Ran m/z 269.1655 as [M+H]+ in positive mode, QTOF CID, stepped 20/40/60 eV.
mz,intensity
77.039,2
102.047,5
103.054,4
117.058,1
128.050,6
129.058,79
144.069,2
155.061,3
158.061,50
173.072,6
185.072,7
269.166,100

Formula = C17H20N2O
Smiles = CC(C)(CNC(=O)c1cccc2ncccc12)C1CC1
